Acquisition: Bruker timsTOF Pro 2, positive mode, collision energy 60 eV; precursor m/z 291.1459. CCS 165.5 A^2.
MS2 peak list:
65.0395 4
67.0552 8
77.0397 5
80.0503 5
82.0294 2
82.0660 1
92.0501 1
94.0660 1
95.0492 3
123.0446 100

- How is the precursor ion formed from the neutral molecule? [M+H]+
- Possible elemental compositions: C11H19FN4O4 (-1.4 ppm), C14H18N4O3 (+2.5 ppm), C12H20F2N4S (+3.3 ppm), C12H15FN8 (-6.0 ppm), C13H22O7 (+7.1 ppm); 19 CHNOPSFCl formulas within 10 ppm
- Deduce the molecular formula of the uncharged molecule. C14H18N4O3
- What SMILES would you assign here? COC1CN(C(=O)c2oc(C)cc2C)CC1c1c[nH]nn1
